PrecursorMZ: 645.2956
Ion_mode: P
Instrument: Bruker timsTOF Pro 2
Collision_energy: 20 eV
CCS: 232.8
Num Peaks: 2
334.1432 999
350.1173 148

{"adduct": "[2M+Na]+", "formula": "C16H22FNO4", "precursor_ion": "C32H44F2N2NaO8+"}
